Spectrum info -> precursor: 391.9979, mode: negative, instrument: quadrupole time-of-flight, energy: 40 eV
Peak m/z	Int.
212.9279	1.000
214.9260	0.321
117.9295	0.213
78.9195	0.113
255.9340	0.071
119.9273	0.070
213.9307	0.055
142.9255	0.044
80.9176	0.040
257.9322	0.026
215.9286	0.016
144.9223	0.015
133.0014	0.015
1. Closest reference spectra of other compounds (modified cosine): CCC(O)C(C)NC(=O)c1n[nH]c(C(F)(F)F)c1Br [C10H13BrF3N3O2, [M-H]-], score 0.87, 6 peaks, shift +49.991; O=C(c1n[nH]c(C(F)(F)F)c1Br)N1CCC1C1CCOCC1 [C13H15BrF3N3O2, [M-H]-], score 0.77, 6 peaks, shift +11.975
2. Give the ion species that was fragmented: [M-H]-
3. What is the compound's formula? C12H11BrF3N5O2
4. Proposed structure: Cc1noc(CC2(NC(=O)c3n[nH]c(C(F)(F)F)c3Br)CC2)n1
